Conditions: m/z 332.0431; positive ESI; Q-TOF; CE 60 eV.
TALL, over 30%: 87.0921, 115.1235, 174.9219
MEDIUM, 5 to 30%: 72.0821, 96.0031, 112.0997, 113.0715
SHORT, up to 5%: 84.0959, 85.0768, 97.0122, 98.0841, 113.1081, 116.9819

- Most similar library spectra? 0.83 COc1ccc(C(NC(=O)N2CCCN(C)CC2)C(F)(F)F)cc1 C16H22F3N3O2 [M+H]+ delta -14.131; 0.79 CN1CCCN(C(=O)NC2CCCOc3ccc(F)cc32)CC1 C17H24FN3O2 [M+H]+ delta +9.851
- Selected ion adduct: [M+H]+
- Formula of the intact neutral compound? C12H18BrN3OS
- Molecular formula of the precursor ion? C12H19BrN3OS+
- Interpreted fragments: 174.9219 C5H4BrS+; 115.1235 C6H15N2+; 113.0715 C5H9N2O+; 96.0031 C5H4S+; 87.0921 C4H11N2+
- Name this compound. N-[(4-bromothiophen-2-yl)methyl]-4-methyl-1,4-diazepane-1-carboxamide
- Proposed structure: CN1CCCN(C(=O)NCc2cc(Br)cs2)CC1
